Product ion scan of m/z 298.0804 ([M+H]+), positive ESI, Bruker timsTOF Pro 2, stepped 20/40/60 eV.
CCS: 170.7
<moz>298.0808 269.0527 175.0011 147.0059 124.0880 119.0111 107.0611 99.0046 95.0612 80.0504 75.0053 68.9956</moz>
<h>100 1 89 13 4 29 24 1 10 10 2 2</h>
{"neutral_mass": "297.0725", "precursor_ion": "C13H11F3N3O2+", "fragments": "175.0011 C7H2F3O2+; 147.0059 C6H2F3O+; 119.0111 C5H2F3+", "formula": "C13H10F3N3O2", "rdbe": "9", "groups": "amide; phenol; benzene ring; pyrazole; aryl fluoride", "smiles": "Fc1c(C(=O)N2CCc3[nH]ncc3C2)cc(F)c(F)c1O"}
